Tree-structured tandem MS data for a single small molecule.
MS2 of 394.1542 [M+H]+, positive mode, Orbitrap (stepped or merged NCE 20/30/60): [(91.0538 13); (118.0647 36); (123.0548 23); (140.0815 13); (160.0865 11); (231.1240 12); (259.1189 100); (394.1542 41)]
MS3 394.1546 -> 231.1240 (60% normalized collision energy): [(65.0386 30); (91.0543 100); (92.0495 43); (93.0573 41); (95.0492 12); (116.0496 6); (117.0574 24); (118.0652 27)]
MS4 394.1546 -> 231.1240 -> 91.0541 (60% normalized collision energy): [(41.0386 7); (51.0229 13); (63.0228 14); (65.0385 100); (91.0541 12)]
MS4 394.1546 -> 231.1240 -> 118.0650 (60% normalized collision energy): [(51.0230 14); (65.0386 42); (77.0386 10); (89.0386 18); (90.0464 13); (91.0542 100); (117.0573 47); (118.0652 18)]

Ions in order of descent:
C17H24N5O4S+ -(C5H9NO3S)-> C12H15N4O+ -(C4H7N3O)-> C8H8N+
formula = C17H23N5O4S
smiles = CC1N=C(C(=O)NCCN2CCS(=O)(=O)CC2)NN(c2ccccc2)C1=O
